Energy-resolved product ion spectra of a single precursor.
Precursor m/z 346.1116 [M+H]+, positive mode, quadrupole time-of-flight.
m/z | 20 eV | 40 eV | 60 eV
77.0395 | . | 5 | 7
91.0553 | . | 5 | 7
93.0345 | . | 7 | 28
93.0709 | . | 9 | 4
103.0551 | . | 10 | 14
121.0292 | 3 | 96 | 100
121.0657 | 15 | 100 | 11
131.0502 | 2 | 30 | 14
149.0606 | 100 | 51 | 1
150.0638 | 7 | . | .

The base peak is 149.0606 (C9H9O2+) when the collision energy is low and 121.0292 (C7H5O2+) when it is high.
formula: C18H19NO4S
smiles: CCOc1ccccc1C(=O)N1CCS(=O)(=O)c2ccccc2C1
